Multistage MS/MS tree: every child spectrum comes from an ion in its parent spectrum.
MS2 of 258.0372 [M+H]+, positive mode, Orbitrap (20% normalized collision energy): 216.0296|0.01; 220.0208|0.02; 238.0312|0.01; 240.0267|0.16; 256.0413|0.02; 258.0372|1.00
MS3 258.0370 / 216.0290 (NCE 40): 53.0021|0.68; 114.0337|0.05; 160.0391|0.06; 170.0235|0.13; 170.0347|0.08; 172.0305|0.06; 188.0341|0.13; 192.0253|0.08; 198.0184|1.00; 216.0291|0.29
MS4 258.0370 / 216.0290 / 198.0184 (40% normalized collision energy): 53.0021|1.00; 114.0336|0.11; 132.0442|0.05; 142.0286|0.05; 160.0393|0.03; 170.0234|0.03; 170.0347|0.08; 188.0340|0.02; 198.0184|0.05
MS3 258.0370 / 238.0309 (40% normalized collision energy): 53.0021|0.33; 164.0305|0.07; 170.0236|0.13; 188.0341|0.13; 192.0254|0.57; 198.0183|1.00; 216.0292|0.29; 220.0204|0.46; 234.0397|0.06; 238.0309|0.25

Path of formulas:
C11H7F3NO3+, minus FH gives C11H6F2NO3+
1. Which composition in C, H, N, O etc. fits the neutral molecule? C11H6F3NO3
2. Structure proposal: O=c1c(C(=O)O)c[nH]c2c(C(F)(F)F)cccc12
